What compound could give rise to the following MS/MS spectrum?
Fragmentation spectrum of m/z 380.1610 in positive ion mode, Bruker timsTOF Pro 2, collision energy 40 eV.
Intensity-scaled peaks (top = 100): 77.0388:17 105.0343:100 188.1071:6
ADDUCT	[M+H]+
FORMULA	C21H21N3O4
SMILES	Cn1c(=O)oc2ccc(NC(=O)C3CCN(C(=O)c4ccccc4)CC3)cc21
NAME	1-benzoyl-N-(3-methyl-2-oxo-2,3-dihydro-1,3-benzoxazol-5-yl)piperidine-4-carboxamide
